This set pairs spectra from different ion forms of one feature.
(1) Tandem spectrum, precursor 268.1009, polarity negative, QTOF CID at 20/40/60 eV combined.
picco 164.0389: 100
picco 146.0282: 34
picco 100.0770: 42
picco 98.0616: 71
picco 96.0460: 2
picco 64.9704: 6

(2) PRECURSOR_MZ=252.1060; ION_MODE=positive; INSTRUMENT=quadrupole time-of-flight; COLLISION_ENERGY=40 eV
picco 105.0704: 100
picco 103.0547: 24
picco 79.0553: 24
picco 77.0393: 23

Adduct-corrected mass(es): 269.1082 from 268.1009 as [M-H]-; 269.1093 from 252.1060 as [M+H-H2O]+.
What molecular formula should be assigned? C13H19NO3S. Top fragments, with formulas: from the [M+H-H2O]+ precursor, 105.0704 C8H9+; 103.0547 C8H7+; 79.0553 C6H7+; 77.0393 C6H5+. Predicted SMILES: O=S(=O)(CCc1ccccc1)NC1CCCC1O.
